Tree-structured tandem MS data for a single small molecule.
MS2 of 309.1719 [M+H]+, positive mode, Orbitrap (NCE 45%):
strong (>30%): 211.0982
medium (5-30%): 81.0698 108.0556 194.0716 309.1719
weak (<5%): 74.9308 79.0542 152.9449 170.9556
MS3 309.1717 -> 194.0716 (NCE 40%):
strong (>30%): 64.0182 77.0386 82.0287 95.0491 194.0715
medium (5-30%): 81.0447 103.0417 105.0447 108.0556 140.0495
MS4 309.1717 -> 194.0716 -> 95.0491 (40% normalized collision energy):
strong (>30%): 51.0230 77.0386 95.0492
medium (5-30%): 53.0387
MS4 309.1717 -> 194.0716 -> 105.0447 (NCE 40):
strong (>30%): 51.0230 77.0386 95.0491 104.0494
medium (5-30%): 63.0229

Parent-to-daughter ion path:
C18H21N4O+ -(C6H13NO)-> C12H8N3+
1. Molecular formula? C18H20N4O
2. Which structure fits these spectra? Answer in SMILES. OC1CCC(Nc2nc(-c3ccccc3)nc3[nH]ccc23)CC1
3. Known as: Derenofylline
